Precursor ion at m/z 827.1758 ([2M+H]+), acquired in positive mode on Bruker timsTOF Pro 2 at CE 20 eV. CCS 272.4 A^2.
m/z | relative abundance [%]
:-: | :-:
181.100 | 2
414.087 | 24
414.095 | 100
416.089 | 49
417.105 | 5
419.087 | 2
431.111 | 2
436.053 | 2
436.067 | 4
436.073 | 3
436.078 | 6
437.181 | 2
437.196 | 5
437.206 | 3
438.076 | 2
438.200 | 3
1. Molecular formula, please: C22H20ClNO3S
2. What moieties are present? amide, sulfone, benzene ring, aryl chloride
3. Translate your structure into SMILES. c1cccc(C(Cc2ccccc2)NC(=O)c2cc(S(C)(=O)=O)ccc2Cl)c1
